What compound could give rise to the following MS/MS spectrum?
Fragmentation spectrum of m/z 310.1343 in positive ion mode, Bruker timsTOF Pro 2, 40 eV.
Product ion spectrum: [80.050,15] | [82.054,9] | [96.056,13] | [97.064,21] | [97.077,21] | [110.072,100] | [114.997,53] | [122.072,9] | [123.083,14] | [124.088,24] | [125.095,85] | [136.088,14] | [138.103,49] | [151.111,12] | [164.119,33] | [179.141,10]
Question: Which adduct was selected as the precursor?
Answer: [M+H]+
Question: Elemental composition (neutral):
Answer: C13H19N5O2S
Question: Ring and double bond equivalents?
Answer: 7
Question: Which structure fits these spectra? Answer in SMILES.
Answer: CC(C)c1n[nH]cc1NS(=O)(=O)c1ccnn1C1CCC1
